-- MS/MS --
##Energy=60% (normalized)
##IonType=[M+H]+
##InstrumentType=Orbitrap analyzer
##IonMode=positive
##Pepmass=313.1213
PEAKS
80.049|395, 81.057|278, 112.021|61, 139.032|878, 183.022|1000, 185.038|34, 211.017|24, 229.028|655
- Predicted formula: C14H20N2O4S
- Substructure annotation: ester, carbamate, thiazole
- Which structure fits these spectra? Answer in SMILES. CCOC(=O)c1nc2c(s1)CN(C(=O)OC(C)(C)C)CC2
